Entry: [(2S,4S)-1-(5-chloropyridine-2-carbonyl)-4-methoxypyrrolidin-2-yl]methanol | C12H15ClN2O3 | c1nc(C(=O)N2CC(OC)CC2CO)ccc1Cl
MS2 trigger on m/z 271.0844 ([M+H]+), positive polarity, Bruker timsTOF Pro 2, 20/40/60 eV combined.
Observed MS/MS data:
LARGE (over 30%): 111.9953 [C5H3ClN+], 114.0915 [C6H12NO+], 253.0735 [C12H14ClN2O2+] | MEDIUM (5 to 30%): 76.0187 [C5H2N+], 82.0655 [C5H8N+], 139.9903 [C6H3ClNO+] | SMALL (up to 5%): 75.0110 [C5HN+], 80.0498 [C5H6N+], 126.0111, 130.0050, 181.0175 [C8H6ClN2O+], 195.0325 [C9H8ClN2O+], 221.0479 [C11H10ClN2O+], 271.0844 [C12H16ClN2O3+]
CCS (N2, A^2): 157.7
